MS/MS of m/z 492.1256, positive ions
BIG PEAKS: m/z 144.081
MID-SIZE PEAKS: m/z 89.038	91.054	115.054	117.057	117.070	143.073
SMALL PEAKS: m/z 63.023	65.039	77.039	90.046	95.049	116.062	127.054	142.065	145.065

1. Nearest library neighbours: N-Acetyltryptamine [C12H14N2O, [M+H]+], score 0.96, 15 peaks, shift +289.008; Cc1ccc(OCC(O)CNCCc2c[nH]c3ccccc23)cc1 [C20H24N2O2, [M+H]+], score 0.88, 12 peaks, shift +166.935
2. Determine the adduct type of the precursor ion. [M+H]+
3. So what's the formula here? C22H25N3O6S2
4. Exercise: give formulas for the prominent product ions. 144.081 C10H10N+; 143.073 C10H9N+; 117.057 C8H7N+; 115.054 C9H7+; 91.054 C7H7+; 89.038 C7H5+; 77.039 C6H5+; 65.039 C5H5+
5. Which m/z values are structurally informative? 77.039 = phenyl
6. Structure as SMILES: COc1ccc(N2C(=O)C(C)(C)CS2(=O)=O)cc1S(=O)(=O)NCCc1c[nH]c2ccccc12
7. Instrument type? Orbitrap ID-X, MSn scans merged into one pseudo-MS2
8. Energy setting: merged NCE 20/30/40/60
